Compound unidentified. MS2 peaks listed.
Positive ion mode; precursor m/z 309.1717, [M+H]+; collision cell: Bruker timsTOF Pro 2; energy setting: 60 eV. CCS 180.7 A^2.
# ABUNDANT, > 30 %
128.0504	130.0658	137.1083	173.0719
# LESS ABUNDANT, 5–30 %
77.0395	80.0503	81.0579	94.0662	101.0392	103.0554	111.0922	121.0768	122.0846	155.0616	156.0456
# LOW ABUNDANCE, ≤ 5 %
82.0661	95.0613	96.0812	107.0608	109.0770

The [M+H]+ assignment implies a neutral mass of 309.1717 - 1.0073 = 308.1644 Da.
Exam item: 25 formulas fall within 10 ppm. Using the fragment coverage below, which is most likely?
C15H21FN4O2 -1.4 ppm, 91%
C18H20N4O +2.3 ppm, 100%
C16H25N2O2P -3.1 ppm, 91%
C8H18F2N10O +3.6 ppm, 95%
Fragment-based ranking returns C18H20N4O; error = +2.3 ppm, RDBE = 11.
Main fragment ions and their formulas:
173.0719 C10H9N2O+, loss of C8H12N2
155.0616 C10H7N2+, loss of C8H14N2O
137.1083 C8H13N2+, loss of C10H8N2O
130.0658 C9H8N+, loss of C9H13N3O
128.0504 C9H6N+, loss of C9H15N3O
122.0846 C7H10N2+, loss of C11H11N2O
121.0768 C7H9N2+, loss of C11H12N2O
Solution: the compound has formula C18H20N4O and SMILES Cc1nn(C)c(C)c1C(C)NC(=O)c1cccc2ncccc12.
